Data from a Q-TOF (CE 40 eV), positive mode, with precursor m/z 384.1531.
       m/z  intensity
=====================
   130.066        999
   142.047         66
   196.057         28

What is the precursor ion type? [M+H]+. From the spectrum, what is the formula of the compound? C21H19F2N3O2. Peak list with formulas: 142.047 C7H6F2N+. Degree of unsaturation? 13. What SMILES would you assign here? CN(Cc1cc2ccccc2[nH]1)C(=O)C1CC(=O)N(c2c(F)cccc2F)C1. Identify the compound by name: 1-(2,6-difluorophenyl)-N-[(1H-indol-2-yl)methyl]-N-methyl-5-oxopyrrolidine-3-carboxamide.
